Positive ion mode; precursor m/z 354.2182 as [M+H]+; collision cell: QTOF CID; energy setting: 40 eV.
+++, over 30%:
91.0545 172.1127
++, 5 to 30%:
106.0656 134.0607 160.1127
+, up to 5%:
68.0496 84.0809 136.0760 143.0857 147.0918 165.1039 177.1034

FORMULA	C21H27N3O2
SMILES	Cc1ccc(C(=O)N(C)CC2(O)CCN(Cc3ccccc3)C2)nc1C
